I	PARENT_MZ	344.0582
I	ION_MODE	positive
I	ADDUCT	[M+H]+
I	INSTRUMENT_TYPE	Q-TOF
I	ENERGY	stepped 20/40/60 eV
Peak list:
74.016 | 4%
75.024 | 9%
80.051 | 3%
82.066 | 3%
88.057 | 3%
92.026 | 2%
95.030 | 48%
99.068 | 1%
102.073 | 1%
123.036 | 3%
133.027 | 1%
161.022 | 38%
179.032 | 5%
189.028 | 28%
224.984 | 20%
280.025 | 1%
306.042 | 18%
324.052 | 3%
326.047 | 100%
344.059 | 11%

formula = C12H13F4NO4S
smiles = O=S(=O)(c1cccc(OC(F)(F)F)c1)N1CC(F)CC1CO
